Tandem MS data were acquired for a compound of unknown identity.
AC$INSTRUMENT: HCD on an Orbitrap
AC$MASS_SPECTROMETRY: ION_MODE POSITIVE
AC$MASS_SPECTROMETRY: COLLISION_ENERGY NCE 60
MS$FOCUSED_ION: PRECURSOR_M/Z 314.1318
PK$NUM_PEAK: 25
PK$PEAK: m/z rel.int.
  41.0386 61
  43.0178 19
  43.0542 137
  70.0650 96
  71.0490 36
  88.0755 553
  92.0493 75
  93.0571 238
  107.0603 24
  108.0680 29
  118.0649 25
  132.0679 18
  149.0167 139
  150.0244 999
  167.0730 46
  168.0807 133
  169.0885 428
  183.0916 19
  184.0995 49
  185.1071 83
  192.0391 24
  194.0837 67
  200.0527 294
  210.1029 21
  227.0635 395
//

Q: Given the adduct [M+H]+, what is the neutral mass? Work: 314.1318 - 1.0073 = 313.1245 Da.
Exam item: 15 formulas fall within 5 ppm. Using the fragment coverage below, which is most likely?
C17H19N3OS -1.1 ppm, 99%
C10H16FN9S +3.8 ppm, 84%
C14H20FN3O2S -4.8 ppm, 75%
A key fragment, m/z 88.0755, matches C4H10NO+ derived from C17H19N3OS and has no counterpart in C10H16FN9S.
Fragment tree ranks C17H19N3OS first (-1.1 ppm, RDBE 10).
Fragment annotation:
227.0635 C13H11N2S+, loss of C4H9NO
169.0885 C12H11N+, loss of C5H9N2OS
168.0807 C12H10N+, loss of C5H10N2OS
150.0244 C7H6N2S+, loss of C10H14NO
149.0167 C7H5N2S+, loss of C10H15NO
93.0571 C6H7N+, loss of C11H13N2OS
88.0755 C4H10NO+, loss of C13H10N2S
70.0650 C4H8N+, loss of C13H12N2OS
43.0542 C3H7+, loss of C14H13N3OS
Likely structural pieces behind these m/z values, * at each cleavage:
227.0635 *C(=S)Nc1ccc(Nc2ccccc2)cc1
169.0885 *c1ccc(Nc2ccccc2)cc1
168.0807 *c1ccc(Nc2ccccc2)cc1
93.0571 *Nc1ccccc1
Identification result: N-(4-anilinophenyl)-N'-isobutyrylthiourea (C17H19N3OS) with SMILES c1cccc(Nc2ccc(NC(=S)NC(=O)C(C)C)cc2)c1.
A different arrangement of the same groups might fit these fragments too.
